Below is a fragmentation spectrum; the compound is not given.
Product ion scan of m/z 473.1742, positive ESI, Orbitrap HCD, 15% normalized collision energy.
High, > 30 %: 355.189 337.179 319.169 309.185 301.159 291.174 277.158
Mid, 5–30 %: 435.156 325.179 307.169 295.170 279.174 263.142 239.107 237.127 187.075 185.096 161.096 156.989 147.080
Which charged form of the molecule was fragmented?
[M+H]+
Uncharged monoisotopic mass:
472.1662
Parent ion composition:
C22H31FO8P+
Fragmentation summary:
435.156 C22H28O7P+, 355.189 C22H27O4+, 337.179 C22H25O3+, 319.169 C22H23O2+, 309.185 C21H25O2+, 279.174 C20H23O+, 277.158 C20H21O+, 237.127 C17H17O+
Which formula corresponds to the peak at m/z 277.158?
C20H21O+
Fragment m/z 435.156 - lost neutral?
FH3O
So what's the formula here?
C22H30FO8P
Ring/double-bond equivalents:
8
Class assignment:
Steroids and steroid derivatives / Pregnane steroids
What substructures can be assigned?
ketone, alcohol, phosphate, steroid-type tetracycle
Structure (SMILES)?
CC1CC2C3CCC4=CC(=O)C=CC4(C)C3(F)C(O)CC2(C)C1(O)C(=O)COP(=O)(O)O
